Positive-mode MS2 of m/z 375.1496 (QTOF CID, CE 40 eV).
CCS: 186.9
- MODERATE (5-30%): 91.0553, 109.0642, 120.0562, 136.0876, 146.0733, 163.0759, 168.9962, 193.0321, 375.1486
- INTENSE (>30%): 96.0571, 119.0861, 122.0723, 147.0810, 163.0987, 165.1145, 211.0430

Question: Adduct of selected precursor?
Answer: [M+H]+
Question: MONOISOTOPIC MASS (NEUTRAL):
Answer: 374.1413
Question: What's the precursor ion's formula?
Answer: C18H23N4O3S+
Question: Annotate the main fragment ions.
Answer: 165.1145 C8H13N4+, 163.0987 C8H11N4+, 122.0723 C6H8N3+, 119.0861 C9H11+, 96.0571 C4H6N3+
Question: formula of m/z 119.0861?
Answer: C9H11+
Question: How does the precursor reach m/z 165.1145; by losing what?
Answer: C10H10O3S
Question: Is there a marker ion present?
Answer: 91.0553 = benzyl/tropylium
Question: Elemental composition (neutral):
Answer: C18H22N4O3S
Question: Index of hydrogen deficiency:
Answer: 10
Question: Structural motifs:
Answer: aniline nitrogen, sulfonamide, benzene ring, piperazine
Question: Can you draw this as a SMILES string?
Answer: CC1(C)Cc2cccc(S(=O)(=O)N3CCN(c4cnccn4)CC3)c2O1
